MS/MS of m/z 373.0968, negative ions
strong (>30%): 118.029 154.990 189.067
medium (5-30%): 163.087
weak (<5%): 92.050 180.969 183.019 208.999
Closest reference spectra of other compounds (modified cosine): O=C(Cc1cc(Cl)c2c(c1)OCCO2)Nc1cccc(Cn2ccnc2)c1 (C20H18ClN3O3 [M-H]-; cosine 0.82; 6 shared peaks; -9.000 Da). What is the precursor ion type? [M-H]-. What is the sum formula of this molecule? C19H19ClN2O4. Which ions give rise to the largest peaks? 189.067 C10H9N2O2-, 163.087 C9H11N2O-, 154.990 C7H4ClO2-, 118.029 C7H4NO-. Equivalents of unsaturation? 11. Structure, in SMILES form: c12c(Cl)cc(CC(=O)Nc3cccc(C(=O)NCC)c3)cc1OCCO2. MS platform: Bruker timsTOF Pro 2. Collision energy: 40 eV. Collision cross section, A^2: 205.7.
